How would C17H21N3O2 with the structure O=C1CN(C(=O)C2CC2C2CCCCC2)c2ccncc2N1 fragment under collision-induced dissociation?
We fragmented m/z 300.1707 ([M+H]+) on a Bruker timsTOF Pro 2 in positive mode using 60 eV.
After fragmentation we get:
77.0398  9.4%,
79.0555  14.4%,
81.0710  13.5%,
91.0553  52.1%,
93.0460  5.8%,
94.0537  9.3%,
95.0615  19.5%,
105.0710  23.3%,
120.0565  3.6%,
122.0720  70.0%,
132.0562  3.6%,
150.0671  100.0%
